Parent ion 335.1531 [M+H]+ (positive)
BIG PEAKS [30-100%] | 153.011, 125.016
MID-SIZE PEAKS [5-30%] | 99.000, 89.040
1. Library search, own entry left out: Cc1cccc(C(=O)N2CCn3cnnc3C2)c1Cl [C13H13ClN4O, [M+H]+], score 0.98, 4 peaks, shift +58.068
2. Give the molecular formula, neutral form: C18H23ClN2O2
3. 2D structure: C(=O)(c1ccc(C)cc1Cl)N1CC2CCN(C(C)=O)CCC2C1
4. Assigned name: 1-[(3aR,8aS)-2-(2-chloro-4-methylbenzoyl)-decahydropyrrolo[3,4-d]azepin-6-yl]ethan-1-one
5. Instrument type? Bruker timsTOF Pro 2
6. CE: 60 eV
7. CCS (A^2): 174.9
